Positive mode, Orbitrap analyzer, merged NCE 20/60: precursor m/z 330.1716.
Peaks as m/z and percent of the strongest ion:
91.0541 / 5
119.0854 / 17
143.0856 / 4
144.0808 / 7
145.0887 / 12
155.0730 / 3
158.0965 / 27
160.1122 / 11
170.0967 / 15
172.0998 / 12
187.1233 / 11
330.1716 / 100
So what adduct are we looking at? [M+H]+. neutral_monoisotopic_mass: 329.1640. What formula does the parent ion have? C20H20N5+. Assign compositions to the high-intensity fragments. 119.0854 C9H11+. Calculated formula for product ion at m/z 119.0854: C9H11+. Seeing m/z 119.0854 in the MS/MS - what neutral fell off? C11H9N5. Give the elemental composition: C20H19N5. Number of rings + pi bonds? 14. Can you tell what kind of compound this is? Benzonitriles. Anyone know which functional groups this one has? aniline nitrogen; nitrile; benzene ring; pyrimidine. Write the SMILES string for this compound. Cc1cc(C)c(Nc2ccnc(Nc3ccc(C#N)cc3)n2)c(C)c1. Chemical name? Dapivirine.
